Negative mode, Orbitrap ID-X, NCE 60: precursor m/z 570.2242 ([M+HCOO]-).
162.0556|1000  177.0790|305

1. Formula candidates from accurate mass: C31H31N3O5 (-0.7 ppm), C22H37ClFN3O8 (+1.3 ppm), C17H36N9O6PS (+2.5 ppm); 159 CHNOPSFCl formulas within 5 ppm
2. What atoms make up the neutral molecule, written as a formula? C31H31N3O5
3. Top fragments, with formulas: 177.0790 C10H11NO2-, 162.0556 C9H8NO2-
4. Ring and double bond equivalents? 18
5. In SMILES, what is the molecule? COc1ccc(C2Nc3ccccc3C(=O)N2Cc2ccco2)cc1COc1c(C)cc(NC(C)=O)cc1C
